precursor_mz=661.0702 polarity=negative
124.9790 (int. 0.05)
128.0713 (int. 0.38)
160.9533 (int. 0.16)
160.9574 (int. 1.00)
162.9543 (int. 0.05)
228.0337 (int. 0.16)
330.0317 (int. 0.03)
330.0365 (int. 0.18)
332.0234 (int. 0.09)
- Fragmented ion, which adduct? [2M-H]-
- Anyone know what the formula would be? C14H15Cl2NO4
- Main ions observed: 228.0337 C11H12Cl2N-, 160.9574 C6H3Cl2O-, 128.0713 C6H10NO2-, 124.9790 C6H2ClO-
- Which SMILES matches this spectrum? O=C(O)C1CCN(C(=O)COc2cc(Cl)cc(Cl)c2)CC1
- MS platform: Bruker timsTOF Pro 2
- Collision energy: 60 eV
- CCS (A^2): 252.9
